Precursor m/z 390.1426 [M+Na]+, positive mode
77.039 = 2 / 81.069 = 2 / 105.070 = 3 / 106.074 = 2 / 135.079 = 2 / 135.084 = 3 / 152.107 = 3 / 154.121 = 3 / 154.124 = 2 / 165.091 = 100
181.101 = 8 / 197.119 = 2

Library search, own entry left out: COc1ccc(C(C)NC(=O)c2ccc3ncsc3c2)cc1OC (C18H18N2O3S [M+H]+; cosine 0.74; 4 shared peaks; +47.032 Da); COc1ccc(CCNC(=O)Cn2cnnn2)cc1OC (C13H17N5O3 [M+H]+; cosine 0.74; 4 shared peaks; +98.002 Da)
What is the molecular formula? C20H21N3O4
Give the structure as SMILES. c1cc(C(=O)NC(C)c2ccc(OC)cc2OC)ccc1-c1noc(C)n1
MS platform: Bruker timsTOF Pro 2
Energy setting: 40 eV
Collision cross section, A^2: 205.7
